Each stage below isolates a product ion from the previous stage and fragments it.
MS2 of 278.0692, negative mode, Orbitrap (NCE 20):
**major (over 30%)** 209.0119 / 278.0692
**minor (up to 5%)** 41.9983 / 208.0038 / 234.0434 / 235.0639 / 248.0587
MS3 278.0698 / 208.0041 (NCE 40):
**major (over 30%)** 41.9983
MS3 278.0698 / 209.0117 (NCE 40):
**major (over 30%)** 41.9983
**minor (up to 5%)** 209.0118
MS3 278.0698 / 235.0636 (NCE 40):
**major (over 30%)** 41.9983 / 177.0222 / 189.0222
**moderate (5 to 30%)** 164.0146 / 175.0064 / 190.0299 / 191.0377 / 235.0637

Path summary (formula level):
C13H13ClN3O2-, minus CHNO gives C12H12ClN2O-
- The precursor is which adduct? [M-H]-
- Assigned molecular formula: C13H14ClN3O2
- Any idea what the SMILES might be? O=C1N=C(N2CCOCC2)CN1c1ccc(Cl)cc1
- Name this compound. Imepitoin
